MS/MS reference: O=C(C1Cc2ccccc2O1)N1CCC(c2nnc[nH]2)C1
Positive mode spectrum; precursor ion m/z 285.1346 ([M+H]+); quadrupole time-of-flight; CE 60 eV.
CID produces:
137.082|2.2
122.072|2.4
119.050|5.2
110.072|21.7
91.055|100.0
82.040|6.5
78.034|3.2
65.039|4.4
